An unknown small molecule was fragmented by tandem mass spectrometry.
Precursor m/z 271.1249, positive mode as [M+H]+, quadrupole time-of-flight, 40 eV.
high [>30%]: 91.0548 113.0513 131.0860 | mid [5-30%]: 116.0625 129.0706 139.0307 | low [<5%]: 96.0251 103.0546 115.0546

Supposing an [M+H]+ ion, M works out to 271.1249 - 1.0073 = 270.1176 Da.
24 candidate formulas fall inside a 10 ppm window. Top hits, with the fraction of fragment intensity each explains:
C13H16F2N2O2 -1.3 ppm, 100%
C16H15FN2O +2.9 ppm, 100%
C14H20FO2P -3.2 ppm, 99%
C9H12F2N8 +8.6 ppm, 98%
C13H19FN2OS -9.6 ppm, 100%
C13H16F2N2O2 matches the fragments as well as C16H15FN2O; still, the formula is C16H15FN2O (+2.9 ppm, RDBE 10).
Peak-by-peak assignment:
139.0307 C6H4FN2O+, loss of C10H12
131.0860 C10H11+, loss of C6H5FN2O
116.0625 C9H8+, loss of C7H8FN2O
115.0546 C9H7+, loss of C7H9FN2O
113.0513 C5H6FN2+, loss of C11H10O
91.0548 C7H7+, loss of C9H9FN2O; benzyl/tropylium
These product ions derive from O=C(Nc1ccncc1F)C(c1ccccc1)C1CC1, molecular formula C16H15FN2O.
